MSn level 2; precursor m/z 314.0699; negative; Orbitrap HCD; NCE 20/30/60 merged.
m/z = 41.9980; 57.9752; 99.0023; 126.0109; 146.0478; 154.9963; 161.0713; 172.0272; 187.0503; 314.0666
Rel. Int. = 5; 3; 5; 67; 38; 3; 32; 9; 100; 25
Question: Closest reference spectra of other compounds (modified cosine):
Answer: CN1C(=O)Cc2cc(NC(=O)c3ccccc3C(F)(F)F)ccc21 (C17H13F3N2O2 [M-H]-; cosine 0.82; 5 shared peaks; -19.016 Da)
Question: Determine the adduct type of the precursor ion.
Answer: [M-H]-
Question: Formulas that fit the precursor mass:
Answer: C16H14ClN3O2 (-0.9 ppm), C8H16Cl2FN7O (-1.8 ppm), C11H17ClF3N3S (-3.8 ppm), C12H15FN3O4P (-3.9 ppm), C9H11ClFN9O (+4.0 ppm); 24 CHNOPSFCl formulas within 5 ppm
Question: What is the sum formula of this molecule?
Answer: C16H14ClN3O2
Question: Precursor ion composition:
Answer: C16H13ClN3O2-
Question: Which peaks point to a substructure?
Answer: 41.9980 = cyanate
Question: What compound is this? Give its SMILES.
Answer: CN1C(=O)Cc2cc(NC(=O)Nc3cccc(Cl)c3)ccc21
